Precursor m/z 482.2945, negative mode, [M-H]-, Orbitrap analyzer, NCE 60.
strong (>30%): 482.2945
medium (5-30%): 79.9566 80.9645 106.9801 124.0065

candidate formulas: C26H45NO5S (-0.1 ppm), C19H40ClF2N9O (+1.1 ppm), C28H47Cl2NO (-3.5 ppm); 35 CHNOPSFCl formulas within 5 ppm
formula: C26H45NO5S
fragments: 124.0065 C2H6NO3S-; 106.9801 C2H3O3S-; 80.9645 HO3S-; 79.9566 O3S-
np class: Terpenoids / Steroids / Cholane steroids
smiles: CC(CCC(=O)NCCS(=O)(=O)O)C1CCC2C3CCC4CC(O)CCC4(C)C3CCC12C
name: Taurolithocholic acid
